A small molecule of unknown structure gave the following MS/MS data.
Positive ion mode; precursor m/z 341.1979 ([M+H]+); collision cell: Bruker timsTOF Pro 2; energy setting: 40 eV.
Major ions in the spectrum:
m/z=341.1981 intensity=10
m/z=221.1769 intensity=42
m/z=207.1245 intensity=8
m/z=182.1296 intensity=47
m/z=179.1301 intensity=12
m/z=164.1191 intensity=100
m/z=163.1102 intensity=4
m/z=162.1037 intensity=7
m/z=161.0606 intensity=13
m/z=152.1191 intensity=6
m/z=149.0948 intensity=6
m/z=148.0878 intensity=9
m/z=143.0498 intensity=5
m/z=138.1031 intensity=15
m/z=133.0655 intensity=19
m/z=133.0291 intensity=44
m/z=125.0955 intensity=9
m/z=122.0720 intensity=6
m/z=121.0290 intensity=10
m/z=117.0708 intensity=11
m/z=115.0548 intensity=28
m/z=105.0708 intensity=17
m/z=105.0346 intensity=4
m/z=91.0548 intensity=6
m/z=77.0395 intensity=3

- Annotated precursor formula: C19H25N4O2+
- Assigned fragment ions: 164.1191 C9H14N3+, 133.0291 C8H5O2+, 115.0548 C9H7+
- What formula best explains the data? C19H24N4O2
- Note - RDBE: 10
- Groups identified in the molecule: amide; benzene ring
- Structure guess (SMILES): CC(C)c1nnc2n1CC(NC(=O)c1ccccc1OC1CC1)CC2
